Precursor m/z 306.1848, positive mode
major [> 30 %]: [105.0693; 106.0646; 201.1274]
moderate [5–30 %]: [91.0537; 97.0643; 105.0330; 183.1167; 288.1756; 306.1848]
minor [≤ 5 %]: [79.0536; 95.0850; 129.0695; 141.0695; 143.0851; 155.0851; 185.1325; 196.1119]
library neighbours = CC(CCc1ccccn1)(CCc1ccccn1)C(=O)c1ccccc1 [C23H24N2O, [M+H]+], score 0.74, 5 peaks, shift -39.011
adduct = [M+H]+
candidate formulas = C13H27N3O3S (+0.7 ppm), C21H23NO (-1.4 ppm), C8H22F3N7O2 (-3.9 ppm); 8 CHNOPSFCl formulas within 5 ppm
formula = C21H23NO
fragments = 201.1274 C14H17O+; 196.1119 C14H14N+; 183.1167 C14H15+; 141.0695 C11H9+; 106.0646 C7H8N+; 105.0693 C8H9+; 97.0643 C6H9O+; 91.0537 C7H7+
smiles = CC12CCCC(=O)C1C(c1ccccc1)NC2c1ccccc1
instrument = Orbitrap ID-X
collision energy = NCE 30%
